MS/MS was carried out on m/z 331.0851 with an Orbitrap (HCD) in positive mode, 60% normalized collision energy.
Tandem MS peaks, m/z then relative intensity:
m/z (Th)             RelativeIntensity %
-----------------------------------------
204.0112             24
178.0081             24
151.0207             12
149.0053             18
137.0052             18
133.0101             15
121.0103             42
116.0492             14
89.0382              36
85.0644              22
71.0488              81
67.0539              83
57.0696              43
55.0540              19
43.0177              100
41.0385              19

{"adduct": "[M+H]+", "formula": "C15H14N4O3S", "smiles": "O=c1cc(Sc2nnnn2CC2CCCO2)c2ccccc2o1"}
